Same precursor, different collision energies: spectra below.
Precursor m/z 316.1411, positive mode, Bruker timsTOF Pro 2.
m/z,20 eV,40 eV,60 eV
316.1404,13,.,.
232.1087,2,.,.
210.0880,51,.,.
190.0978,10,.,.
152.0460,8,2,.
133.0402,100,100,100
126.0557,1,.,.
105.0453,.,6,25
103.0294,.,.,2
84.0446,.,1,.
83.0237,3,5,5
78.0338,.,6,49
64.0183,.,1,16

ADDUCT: [M+H]+
FRAGMENTS: 210.0880 C9H12N3O3+; 190.0978 C10H12N3O+; 133.0402 C7H5N2O+; 105.0453 C6H5N2+; 78.0338 C5H4N+; 64.0183 C4H2N+
FORMULA: C15H17N5O3
NAME: 1-methyl-5-[(2R,6R)-2-methyl-6-(3-methyl-1,2,4-oxadiazol-5-yl)morpholine-4-carbonyl]-1H-pyrrole-2-carbonitrile
SMILES: C1C(c2nc(C)no2)OC(C)CN1C(=O)c1ccc(C#N)n1C
